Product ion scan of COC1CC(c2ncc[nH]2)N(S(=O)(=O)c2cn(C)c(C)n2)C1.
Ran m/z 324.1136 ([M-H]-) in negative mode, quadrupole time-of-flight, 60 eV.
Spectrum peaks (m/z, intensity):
{173.085, 3}, {159.042, 3}
{159.026, 3}, {132.059, 4} "C4H10N3S-"
{107.062, 4} "C6H7N2-", {105.046, 59} "C6H5N2-"
{104.039, 3} "C6H4N2-", {95.061, 100} "C5H7N2-"
{93.047, 6} "C5H5N2-", {91.032, 3}
{91.029, 5} "C5H3N2-", {63.964, 7} "O2S-"
